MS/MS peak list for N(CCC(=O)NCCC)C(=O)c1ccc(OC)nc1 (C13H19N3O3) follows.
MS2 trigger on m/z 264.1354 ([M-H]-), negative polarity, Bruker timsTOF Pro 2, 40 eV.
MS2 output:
**mid-size peaks (5-30%)** 82.067 [C5H8N-] 98.060 [C5H8NO-] 108.047 [C6H6NO-] 112.078 [C6H10NO-]
**big peaks (30-100%)** 100.077 [C5H10NO-]
